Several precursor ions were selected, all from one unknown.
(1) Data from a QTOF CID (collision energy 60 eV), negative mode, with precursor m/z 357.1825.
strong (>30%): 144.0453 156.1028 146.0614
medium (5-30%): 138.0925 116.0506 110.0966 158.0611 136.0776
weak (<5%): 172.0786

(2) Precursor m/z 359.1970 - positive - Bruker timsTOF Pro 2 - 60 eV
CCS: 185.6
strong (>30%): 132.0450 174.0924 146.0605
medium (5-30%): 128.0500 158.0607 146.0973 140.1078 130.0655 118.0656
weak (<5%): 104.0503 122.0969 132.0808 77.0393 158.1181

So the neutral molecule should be 358.1898 from 357.1825 as [M-H]-, 358.1897 from 359.1970 as [M+H]+.
formula: C20H26N2O4
fragments: from the [M+H]+ precursor, 174.0924 C11H12NO+; 158.0607 C10H8NO+; 146.0605 C9H8NO+; 132.0450 C8H6NO+; 128.0500 C9H6N+
smiles: O=C(O)CCC1CCCCN1C(=O)CCC1Cc2ccccc2NC1=O
